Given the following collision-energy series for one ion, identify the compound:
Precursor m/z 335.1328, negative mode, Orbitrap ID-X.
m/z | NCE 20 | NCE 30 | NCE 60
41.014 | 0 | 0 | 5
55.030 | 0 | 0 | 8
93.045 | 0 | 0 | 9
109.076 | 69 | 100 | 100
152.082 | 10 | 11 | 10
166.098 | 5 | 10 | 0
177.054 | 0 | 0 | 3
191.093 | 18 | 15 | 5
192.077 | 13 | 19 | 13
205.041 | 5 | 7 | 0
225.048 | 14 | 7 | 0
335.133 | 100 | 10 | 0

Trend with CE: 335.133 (C16H17F2N4O2-) dominant early, 109.076 (C6H9N2-) dominant late.
Q: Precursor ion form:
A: [M-H]-
Q: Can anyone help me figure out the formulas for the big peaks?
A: 192.077 C9H10N3O2-, 191.093 C9H11N4O-, 166.098 C8H12N3O-, 152.082 C7H10N3O-, 109.076 C6H9N2-
Q: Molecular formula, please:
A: C16H18F2N4O2
Q: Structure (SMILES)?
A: CCc1nc(N)n(CC(=O)NCc2ccc(F)cc2F)c(=O)c1C
